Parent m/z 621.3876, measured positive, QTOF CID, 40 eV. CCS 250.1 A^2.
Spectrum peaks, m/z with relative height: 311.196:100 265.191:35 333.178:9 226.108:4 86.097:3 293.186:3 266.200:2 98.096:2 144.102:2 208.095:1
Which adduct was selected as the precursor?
[2M+H]+
MONOISOTOPIC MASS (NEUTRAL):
310.1893
Neutral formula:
C16H26N2O4
Identify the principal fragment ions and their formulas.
311.196 C16H27N2O4+, 293.186 C16H25N2O3+, 265.191 C15H25N2O2+, 226.108 C11H16NO4+, 86.097 C5H12N+
Q: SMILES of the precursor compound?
CC(C)CN1CC(C(=O)NC2(C(=O)O)CCCCC2)CC1=O
Name:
1-[1-(2-methylpropyl)-5-oxopyrrolidine-3-amido]cyclohexane-1-carboxylic acid
